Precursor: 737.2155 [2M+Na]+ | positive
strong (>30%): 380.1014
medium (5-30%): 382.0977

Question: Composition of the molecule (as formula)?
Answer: C16H18F3N3OS
Question: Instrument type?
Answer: Bruker timsTOF Pro 2
Question: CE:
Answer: 20 eV
Question: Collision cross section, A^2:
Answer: 255.0
